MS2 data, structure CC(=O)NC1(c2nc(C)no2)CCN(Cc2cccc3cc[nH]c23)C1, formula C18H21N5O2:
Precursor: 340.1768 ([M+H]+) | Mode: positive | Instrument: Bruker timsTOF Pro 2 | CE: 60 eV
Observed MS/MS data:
130.0655 Th / 100.0 [C9H8N+]
128.0499 Th / 3.1 [C9H6N+]
103.0546 Th / 13.2
77.0390 Th / 7.5 [C6H5+]
